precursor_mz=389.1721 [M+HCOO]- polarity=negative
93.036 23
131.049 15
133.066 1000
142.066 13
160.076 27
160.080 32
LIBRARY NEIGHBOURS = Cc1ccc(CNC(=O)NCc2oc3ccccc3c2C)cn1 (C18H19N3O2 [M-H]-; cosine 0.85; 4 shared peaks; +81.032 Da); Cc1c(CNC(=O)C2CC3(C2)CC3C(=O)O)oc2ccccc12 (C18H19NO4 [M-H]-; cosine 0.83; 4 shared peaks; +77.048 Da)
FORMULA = C19H24N2O4
PRECURSOR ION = C20H25N2O6-
SMILES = Cc1c(CNC(=O)NC2CCOC3(CCOC3)C2)oc2ccccc12
NAME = 1-{2,6-dioxaspiro[4.5]decan-9-yl}-3-[(3-methyl-1-benzofuran-2-yl)methyl]urea
INSTRUMENT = Bruker timsTOF Pro 2
COLLISION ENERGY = 60 eV
CCS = 198.9
